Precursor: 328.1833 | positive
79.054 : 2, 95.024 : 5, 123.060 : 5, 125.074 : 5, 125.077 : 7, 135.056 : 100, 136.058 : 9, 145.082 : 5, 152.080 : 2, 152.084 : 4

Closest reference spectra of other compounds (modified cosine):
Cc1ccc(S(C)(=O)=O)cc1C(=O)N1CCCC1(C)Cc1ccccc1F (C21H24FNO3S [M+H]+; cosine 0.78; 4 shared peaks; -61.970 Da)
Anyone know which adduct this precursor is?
[M+H]+
Candidate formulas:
C16H23F2N3O2 (+0.6 ppm), C11H29N5O2S2 (-0.7 ppm), C13H24F3N3O3 (-2.9 ppm), C16H26FN3OS (-6.2 ppm); 29 CHNOPSFCl formulas within 10 ppm
Give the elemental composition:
C16H23F2N3O2
What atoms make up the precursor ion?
C16H24F2N3O2+
What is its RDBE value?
6
Structure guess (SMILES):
COC1(CNC(=O)c2cnn(C3CC3)c2)CCC(C(F)F)CC1
Instrument:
Bruker timsTOF Pro 2
Energy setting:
40 eV
CCS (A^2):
179.5
